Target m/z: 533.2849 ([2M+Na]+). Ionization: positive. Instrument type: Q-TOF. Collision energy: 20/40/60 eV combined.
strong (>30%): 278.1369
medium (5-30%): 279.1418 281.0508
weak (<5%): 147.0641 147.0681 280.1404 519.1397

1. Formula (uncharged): C13H21NO4
2. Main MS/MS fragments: 278.1369 C13H21NNaO4+
3. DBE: 4
4. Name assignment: 1-[3-(oxan-3-yl)propanoyl]pyrrolidine-2-carboxylic acid
5. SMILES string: O=C(O)C1CCCN1C(=O)CCC1CCCOC1
